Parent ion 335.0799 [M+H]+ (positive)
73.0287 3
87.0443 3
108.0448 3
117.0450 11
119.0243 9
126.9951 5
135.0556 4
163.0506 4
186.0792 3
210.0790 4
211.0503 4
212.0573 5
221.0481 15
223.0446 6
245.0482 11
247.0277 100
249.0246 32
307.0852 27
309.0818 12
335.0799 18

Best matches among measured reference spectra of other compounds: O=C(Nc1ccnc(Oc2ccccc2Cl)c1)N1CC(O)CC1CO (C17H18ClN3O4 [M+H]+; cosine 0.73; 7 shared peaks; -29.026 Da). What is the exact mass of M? 334.0720. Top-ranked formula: C16H15ClN2O4. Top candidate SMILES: O=C(Nc1ccc(Oc2ccc(Cl)cc2)nc1)C1COCCO1. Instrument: Bruker timsTOF Pro 2. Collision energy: 40 eV. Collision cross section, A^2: 184.4.
